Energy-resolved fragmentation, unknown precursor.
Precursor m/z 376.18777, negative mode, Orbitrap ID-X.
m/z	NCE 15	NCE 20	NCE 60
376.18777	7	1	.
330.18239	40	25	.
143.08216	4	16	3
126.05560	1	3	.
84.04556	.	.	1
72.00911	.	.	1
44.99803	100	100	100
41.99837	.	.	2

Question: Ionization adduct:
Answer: [M+HCOO]-
Question: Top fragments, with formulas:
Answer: 330.18239 C18H24N3O3-, 143.08216 C6H11N2O2-
Question: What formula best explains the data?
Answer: C18H25N3O3
Question: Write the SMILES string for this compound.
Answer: Cc1ccc2c(c1)C(NC(=O)NCC1CCC(C(N)=O)O1)C(C)C2
